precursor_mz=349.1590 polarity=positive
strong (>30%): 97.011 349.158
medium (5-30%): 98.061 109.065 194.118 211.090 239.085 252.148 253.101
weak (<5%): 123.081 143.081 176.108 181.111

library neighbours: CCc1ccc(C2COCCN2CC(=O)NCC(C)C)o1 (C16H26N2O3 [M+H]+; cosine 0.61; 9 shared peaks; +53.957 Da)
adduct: [M+H]+
formula: C18H24N2O3S
precursor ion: C18H25N2O3S+
smiles: c1(C2COCCN2CC(=O)N(C)Cc2cccs2)ccc(CC)o1
instrument: Bruker timsTOF Pro 2
collision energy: 20/40/60 eV combined
